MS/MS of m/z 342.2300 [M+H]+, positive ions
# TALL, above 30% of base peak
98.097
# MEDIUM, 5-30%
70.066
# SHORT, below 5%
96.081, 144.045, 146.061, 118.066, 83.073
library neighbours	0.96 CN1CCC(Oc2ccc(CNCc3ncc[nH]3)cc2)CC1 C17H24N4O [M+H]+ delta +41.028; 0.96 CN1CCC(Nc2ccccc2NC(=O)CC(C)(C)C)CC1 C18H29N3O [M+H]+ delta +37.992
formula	C19H27N5O
fragments	98.097 C6H12N+; 96.081 C6H10N+; 70.066 C4H8N+
smiles	CC(C)CN(C(=O)c1cn(-c2ccccc2)nn1)C1CCN(C)CC1
instrument	Bruker timsTOF Pro 2
collision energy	40 eV
ccs	189.9
